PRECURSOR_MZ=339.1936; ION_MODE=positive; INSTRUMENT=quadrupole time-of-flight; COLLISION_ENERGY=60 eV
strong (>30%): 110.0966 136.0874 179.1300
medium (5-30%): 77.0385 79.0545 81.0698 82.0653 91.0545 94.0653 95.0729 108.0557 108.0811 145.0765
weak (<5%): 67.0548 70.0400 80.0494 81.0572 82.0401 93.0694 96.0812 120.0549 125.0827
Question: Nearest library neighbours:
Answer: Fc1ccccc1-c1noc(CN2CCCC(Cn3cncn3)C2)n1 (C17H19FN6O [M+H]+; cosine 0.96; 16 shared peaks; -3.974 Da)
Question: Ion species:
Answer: [M+H]+
Question: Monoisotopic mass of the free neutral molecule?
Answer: 338.1855
Question: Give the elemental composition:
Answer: C18H22N6O
Question: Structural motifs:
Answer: tertiary amine, benzene ring, piperidine
Question: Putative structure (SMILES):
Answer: C(c1nc(-c2cccc(C)c2)no1)N1CCCC(Cn2cncn2)C1
